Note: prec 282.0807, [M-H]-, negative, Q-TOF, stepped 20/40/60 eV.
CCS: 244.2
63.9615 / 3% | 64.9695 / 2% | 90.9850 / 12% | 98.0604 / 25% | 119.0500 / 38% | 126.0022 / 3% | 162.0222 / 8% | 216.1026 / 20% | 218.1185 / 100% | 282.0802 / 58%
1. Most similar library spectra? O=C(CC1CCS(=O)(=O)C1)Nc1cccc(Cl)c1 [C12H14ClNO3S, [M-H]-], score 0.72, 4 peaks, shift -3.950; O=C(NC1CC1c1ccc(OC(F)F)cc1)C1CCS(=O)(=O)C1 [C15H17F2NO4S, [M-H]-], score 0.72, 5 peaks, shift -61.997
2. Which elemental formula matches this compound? C13H17NO4S
3. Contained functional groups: amide, sulfone, phenol, benzene ring
4. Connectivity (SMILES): O=C(NCCc1ccccc1O)C1CCS(=O)(=O)C1
